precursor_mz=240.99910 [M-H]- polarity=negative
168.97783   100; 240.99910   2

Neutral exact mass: 242.0070
Which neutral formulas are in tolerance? C12H9Cl2F (-0.7 ppm), C7H8F2O5S (+1.3 ppm), C6H6F3N2O3P (-1.8 ppm), C7H6ClF3N2O2 (-2.5 ppm), C8H4F2N4OS (-4.2 ppm); 14 CHNOPSFCl formulas within 5 ppm
Determine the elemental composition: C7H6ClF3N2O2
Substructure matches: carboxylic acid; pyrazole; trifluoromethyl; aryl chloride
Elucidated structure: O=C(O)CCn1cc(Cl)c(C(F)(F)F)n1
Instrument: Orbitrap ID-X
CE: NCE 20%
